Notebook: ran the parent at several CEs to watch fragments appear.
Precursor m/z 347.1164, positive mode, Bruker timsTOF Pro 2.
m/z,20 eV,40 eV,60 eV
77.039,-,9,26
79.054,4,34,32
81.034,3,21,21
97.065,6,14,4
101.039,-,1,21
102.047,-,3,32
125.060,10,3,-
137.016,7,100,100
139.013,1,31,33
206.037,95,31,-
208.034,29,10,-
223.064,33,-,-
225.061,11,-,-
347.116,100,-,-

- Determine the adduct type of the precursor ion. [M+H]+
- Molecular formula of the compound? C18H19ClN2O3
- What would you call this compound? N-{[5-(4-chlorophenyl)-4-methyl-1,3-oxazol-2-yl]methyl}-7-oxabicyclo[2.2.1]heptane-2-carboxamide
- SMILES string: C(=O)(NCc1nc(C)c(-c2ccc(Cl)cc2)o1)C1CC2CCC1O2
